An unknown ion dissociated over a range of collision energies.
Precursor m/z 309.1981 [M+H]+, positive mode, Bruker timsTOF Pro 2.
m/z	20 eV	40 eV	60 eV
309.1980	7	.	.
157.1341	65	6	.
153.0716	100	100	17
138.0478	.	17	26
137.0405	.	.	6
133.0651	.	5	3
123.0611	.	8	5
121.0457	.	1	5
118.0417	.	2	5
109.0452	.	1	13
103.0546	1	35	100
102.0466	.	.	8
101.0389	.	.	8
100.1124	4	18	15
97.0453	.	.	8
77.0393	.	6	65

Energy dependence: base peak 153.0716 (C9H10FO+) at low CE -> 103.0546 (C8H7+) at high CE.
1. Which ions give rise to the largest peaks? 157.1341 C8H17N2O+, 153.0716 C9H10FO+, 138.0478 C8H7FO+, 109.0452 C7H6F+, 103.0546 C8H7+, 100.1124 C6H14N+
2. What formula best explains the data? C17H25FN2O2
3. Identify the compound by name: 2-{[1-(2-fluoro-6-methoxyphenyl)ethyl]amino}-1-(4-methylpiperidin-1-yl)ethan-1-one
4. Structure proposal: O=C(CNC(C)c1c(F)cccc1OC)N1CCC(C)CC1
